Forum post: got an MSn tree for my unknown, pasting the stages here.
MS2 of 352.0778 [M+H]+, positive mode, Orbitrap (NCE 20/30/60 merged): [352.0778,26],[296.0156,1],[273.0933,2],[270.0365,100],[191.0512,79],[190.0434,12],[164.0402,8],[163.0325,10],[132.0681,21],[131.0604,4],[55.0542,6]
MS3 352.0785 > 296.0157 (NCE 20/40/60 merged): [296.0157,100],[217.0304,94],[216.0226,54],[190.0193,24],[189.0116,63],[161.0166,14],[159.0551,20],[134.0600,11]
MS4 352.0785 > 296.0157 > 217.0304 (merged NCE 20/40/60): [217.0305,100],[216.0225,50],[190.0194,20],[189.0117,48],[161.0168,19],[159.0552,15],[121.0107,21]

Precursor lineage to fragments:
C15H18N3O3S2+ -(C4H8)-> C11H10N3O3S2+ -(CH3O2S)-> C10H7N3OS+
- What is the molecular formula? C15H17N3O3S2
- What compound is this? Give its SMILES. C=CCCC(=O)Nc1nc(-c2ccc(NS(C)(=O)=O)cc2)cs1
